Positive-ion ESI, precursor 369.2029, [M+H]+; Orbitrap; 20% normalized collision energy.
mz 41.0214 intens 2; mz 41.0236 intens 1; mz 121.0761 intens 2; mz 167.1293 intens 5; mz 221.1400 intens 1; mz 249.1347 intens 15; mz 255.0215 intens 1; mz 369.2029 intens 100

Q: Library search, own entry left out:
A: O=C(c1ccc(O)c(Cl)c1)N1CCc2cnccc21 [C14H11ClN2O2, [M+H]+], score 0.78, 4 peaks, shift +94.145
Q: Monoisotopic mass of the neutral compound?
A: 368.1961
Q: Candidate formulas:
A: C19H24N6O2 (-1.2 ppm), C11H26ClFN10O (-2.0 ppm), C19H26F6 (+4.8 ppm); 32 CHNOPSFCl formulas within 5 ppm
Q: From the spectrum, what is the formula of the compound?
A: C19H24N6O2
Q: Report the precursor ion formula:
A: C19H25N6O2+
Q: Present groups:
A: amide, lactam, pyridine, piperazine, imidazole
Q: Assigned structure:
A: CN1C(=O)CC(C(=O)N2CCN(c3nccn3C)CC2)C1c1cccnc1
